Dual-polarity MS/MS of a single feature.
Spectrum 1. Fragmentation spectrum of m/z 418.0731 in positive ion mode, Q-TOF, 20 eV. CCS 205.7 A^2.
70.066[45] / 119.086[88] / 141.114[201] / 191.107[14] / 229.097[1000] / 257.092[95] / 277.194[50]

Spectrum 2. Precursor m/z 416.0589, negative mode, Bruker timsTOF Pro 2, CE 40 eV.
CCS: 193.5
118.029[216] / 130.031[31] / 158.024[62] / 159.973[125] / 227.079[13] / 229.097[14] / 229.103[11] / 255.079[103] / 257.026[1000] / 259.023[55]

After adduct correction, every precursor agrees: 417.0658 from 418.0731 as [M+H]+; 417.0662 from 416.0589 as [M-H]-.
Question: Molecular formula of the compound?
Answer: C20H17Cl2N3O3
Question: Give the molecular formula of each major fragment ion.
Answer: from the [M-H]- precursor, 257.026 C11H11Cl2N2O-; 159.973 C6H4Cl2N-; 158.024 C9H4NO2-; 130.031 C8H4NO-; 118.029 C7H4NO-
Question: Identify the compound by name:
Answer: 1-[2-(1,2-benzoxazol-3-yl)acetyl]-N-(2,4-dichlorophenyl)pyrrolidine-2-carboxamide
Question: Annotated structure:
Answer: O=C(Nc1ccc(Cl)cc1Cl)C1CCCN1C(=O)Cc1noc2ccccc12
